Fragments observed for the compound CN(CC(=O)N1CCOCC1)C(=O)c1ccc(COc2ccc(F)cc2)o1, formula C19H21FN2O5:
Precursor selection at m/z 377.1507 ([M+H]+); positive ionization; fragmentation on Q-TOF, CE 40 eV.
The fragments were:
strong (>30%): 163.056 [C10H8FO+] 191.051 [C11H8FO2+] 219.046 [C12H8FO3+]
medium (5-30%): 108.021 [C6H4O2+] 151.064
weak (<5%): 135.061 147.060 [C10H8F+] 179.058 [C9H9NO3+] 262.088 [C14H13FNO3+]
Ion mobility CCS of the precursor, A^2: 269.7
